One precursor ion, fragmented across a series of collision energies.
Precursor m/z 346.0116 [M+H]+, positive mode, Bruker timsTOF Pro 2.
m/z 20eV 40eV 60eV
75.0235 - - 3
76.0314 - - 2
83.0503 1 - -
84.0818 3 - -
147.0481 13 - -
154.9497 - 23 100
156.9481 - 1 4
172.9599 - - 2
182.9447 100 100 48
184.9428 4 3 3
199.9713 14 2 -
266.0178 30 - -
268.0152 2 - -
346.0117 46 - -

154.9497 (C6H4Br+) becomes the base peak at high energy, while 182.9447 (C7H4BrO+) holds that role at low energy.
1. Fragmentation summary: 266.0178 C12H13BrNO+; 199.9713 C7H7BrNO+; 182.9447 C7H4BrO+; 154.9497 C6H4Br+; 147.0481 C6H11O2S+
2. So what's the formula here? C13H16BrNO3S
3. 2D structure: CS(=O)(=O)CC1(CNC(=O)c2ccc(Br)cc2)CC1
